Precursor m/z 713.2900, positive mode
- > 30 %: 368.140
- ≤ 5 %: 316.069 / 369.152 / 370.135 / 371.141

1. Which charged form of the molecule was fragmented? [2M+Na]+
2. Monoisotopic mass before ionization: 345.1511
3. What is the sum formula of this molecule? C18H23N3O2S
4. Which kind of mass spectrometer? Bruker timsTOF Pro 2
5. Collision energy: 40 eV
6. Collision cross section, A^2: 260.1
